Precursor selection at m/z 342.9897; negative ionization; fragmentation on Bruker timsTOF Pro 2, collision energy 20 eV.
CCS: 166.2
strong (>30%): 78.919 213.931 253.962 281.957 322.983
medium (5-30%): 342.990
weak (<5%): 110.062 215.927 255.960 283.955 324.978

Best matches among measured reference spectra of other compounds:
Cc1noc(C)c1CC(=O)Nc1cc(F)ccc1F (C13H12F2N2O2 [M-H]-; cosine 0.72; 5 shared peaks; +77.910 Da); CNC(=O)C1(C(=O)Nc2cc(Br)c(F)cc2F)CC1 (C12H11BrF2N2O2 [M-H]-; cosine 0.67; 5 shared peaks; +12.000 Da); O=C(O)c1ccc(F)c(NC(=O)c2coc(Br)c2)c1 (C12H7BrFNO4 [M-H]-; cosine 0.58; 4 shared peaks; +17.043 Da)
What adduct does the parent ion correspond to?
[M-H]-
Chemical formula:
C13H11BrF2N2O2
Neutral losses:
FH (hydrogen fluoride) to 322.983
Key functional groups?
amide, benzene ring, aryl fluoride, aryl bromide
Structure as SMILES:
Cc1noc(C)c1CC(=O)Nc1cc(Br)c(F)cc1F
Compound:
N-(5-bromo-2,4-difluorophenyl)-2-(3,5-dimethyl-1,2-oxazol-4-yl)acetamide
